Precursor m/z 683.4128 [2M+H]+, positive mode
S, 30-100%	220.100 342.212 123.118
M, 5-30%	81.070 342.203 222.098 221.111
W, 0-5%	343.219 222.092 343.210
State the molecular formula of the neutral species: C18H31NO3S. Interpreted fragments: 220.100 C9H18NO3S+; 123.118 C9H15+; 81.070 C6H9+. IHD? 4. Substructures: amide, sulfone. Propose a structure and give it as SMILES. CC(NC(=O)CS(=O)(=O)CC1CCCCC1)C1CC2CCC1C2. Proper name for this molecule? N-(1-{bicyclo[2.2.1]heptan-2-yl}ethyl)-2-cyclohexylmethanesulfonylacetamide. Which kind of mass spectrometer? Bruker timsTOF Pro 2. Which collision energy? 40 eV. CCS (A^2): 270.1.
